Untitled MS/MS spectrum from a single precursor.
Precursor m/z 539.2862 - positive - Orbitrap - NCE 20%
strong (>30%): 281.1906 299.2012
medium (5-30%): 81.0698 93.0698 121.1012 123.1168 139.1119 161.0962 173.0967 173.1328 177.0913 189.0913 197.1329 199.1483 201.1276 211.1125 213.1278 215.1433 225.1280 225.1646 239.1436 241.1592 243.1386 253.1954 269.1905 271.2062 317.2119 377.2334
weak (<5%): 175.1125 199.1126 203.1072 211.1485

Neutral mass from [M+H]+: 539.2862 - 1.0073 = 538.2789 Da.
5 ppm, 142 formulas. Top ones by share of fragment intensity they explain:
C27H40F2N4O3S 0.0 ppm, 100%
C29H38N4O6 -0.4 ppm, 100%
C29H46O5S2 +0.5 ppm, 100%
C29H44ClFN2O2S -1.3 ppm, 100%
C28H42O10 +2.1 ppm, 100%
Coverage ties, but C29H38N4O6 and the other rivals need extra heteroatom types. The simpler C28H42O10 is right (+2.1 ppm; RDBE 8).
Subformula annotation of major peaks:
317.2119 C20H29O3+, loss of C8H14O7
299.2012 C20H27O2+, loss of C8H16O8
281.1906 C20H25O+, loss of C8H18O9
271.2062 C19H27O+, loss of C9H16O9
269.1905 C19H25O+, loss of C9H18O9
253.1954 C19H25+, loss of C9H18O10
241.1592 C17H21O+, loss of C11H22O9
The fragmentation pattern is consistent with CC(=O)OC12CC(C)C(O)C1C=C(COC1OC(CO)C(O)C(O)C1O)CCC1C(C=C(C)C2=O)C1(C)C, formula C28H42O10.
